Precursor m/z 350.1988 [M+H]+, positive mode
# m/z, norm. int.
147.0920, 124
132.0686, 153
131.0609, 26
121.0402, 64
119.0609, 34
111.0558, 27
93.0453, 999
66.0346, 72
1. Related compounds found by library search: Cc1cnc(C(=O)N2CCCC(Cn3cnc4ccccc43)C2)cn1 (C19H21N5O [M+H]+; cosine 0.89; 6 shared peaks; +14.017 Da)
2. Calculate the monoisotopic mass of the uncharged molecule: 349.1903
3. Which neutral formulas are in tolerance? C20H23N5O (+3.6 ppm), C16H29ClFN3O2 (-4.9 ppm), C20H31NS2 (+5.0 ppm); 27 CHNOPSFCl formulas within 10 ppm
4. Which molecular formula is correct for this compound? C20H23N5O
5. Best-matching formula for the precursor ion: C20H24N5O+
6. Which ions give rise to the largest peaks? 147.0920 C9H11N2+, 132.0686 C8H8N2+, 121.0402 C6H5N2O+, 93.0453 C5H5N2+, 66.0346 C4H4N+
7. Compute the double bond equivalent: 12
8. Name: 2-ethyl-1-[1-(5-methylpyrazine-2-carbonyl)piperidin-4-yl]-1H-1,3-benzodiazole
9. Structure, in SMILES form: CCc1nc2ccccc2n1C1CCN(C(=O)c2cnc(C)cn2)CC1
10. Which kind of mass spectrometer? Bruker timsTOF Pro 2
11. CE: 60 eV
